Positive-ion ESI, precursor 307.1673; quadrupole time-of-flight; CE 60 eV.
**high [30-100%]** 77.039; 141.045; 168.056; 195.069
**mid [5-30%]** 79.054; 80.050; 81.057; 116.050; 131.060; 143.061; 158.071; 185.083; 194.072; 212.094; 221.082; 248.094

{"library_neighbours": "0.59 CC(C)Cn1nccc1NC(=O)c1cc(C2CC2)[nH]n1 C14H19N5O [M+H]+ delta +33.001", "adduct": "[M+H]+", "neutral_mass": "306.1593", "formula": "C17H18N6", "fragments": "248.094 C14H10N5+; 221.082 C13H9N4+; 212.094 C11H10N5+; 80.050 C5H6N+; 77.039 C6H5+", "diagnostic_ions": "77.039 = phenyl", "rdbe": "12", "smiles": "NC12CCC1CN(c1ncnc3c1cnn3-c1ccccc1)C2"}
